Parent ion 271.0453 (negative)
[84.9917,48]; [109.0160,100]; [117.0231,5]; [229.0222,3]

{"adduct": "[M-H]-", "formula": "C10H7F3N4O2", "fragments": "109.0160 C3HN4O-; 84.9917 CF3O-", "rdbe": "8", "groups": "amide; benzene ring; trifluoromethyl", "smiles": "O=C(Nc1nnc[nH]1)c1ccc(OC(F)(F)F)cc1", "instrument": "Bruker timsTOF Pro 2", "collision_energy": "60 eV", "ccs": "150.7"}
